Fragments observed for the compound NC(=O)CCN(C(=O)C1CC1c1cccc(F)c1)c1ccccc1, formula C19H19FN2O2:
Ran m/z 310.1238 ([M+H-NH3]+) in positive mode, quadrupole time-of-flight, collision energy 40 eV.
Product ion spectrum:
- over 30%: 135.0611 [C9H8F+] 145.0454 [C10H6F+] 163.0560 [C10H8FO+]
- 5 to 30%: 106.0655 [C7H8N+] 109.0450 [C7H6F+] 115.0547 [C9H7+] 133.0456 [C9H6F+]
- up to 5%: 125.0395 162.0479 [C10H7FO+]
Ion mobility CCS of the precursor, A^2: 171.5
